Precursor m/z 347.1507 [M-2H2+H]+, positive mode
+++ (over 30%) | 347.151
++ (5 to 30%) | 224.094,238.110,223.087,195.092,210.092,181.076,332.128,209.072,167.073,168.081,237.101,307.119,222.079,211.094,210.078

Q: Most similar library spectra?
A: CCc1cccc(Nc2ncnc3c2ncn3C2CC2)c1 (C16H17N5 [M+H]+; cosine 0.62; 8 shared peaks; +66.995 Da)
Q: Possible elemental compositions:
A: C20H22N4O2 (+1.3 ppm), C17H23FN4O3 (-2.0 ppm), C10H23FN10OS (-3.9 ppm), C19H27ClN2O2 (-3.9 ppm), C17H32ClO3P (-8.7 ppm); 47 CHNOPSFCl formulas within 10 ppm
Q: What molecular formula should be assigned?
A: C20H22N4O2
Q: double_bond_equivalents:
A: 12
Q: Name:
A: 3-{1-[(3-cyclopropyl-1,2,4-oxadiazol-5-yl)methyl]-1,2,3,6-tetrahydropyridin-4-yl}-5-methoxy-1H-indole
Q: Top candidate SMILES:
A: COc1ccc2[nH]cc(C3=CCN(Cc4nc(C5CC5)no4)CC3)c2c1
Q: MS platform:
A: Bruker timsTOF Pro 2
Q: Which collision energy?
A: stepped 20/40/60 eV
Q: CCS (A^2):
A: 191.0
